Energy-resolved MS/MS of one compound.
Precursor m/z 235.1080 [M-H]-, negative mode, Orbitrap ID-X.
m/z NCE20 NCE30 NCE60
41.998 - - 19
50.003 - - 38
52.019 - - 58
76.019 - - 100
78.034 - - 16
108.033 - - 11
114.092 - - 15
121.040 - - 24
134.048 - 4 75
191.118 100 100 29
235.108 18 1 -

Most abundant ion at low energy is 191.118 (C11H15N2O-); at high energy it is 76.019 (C5H2N-).
formula	C12H16N2O3
smiles	CC(C)(C)CNC(=O)c1ccc(C(=O)O)cn1
name	6-[(2,2-dimethylpropyl)carbamoyl]pyridine-3-carboxylic acid
